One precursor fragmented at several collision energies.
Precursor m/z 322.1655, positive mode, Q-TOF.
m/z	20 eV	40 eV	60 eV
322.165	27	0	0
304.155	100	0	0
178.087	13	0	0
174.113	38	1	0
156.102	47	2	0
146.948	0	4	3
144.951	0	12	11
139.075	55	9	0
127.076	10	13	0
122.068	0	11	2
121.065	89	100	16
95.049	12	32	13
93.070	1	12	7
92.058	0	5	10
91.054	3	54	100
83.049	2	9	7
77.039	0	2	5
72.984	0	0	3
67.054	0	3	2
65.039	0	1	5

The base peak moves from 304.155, C17H22NO4+, at the lowest energy to 91.054, C7H7+, at the highest.
adduct	[M+H]+
fragments	304.155 C17H22NO4+, 178.087 C10H12NO2+, 174.113 C8H16NO3+, 156.102 C8H14NO2+, 139.075 C8H11O2+, 127.076 C7H11O2+, 121.065 C8H9O+, 95.049 C6H7O+
formula	C17H23NO5
smiles	COc1ccccc1CC(=O)NCC(C(=O)O)C1CCOCC1
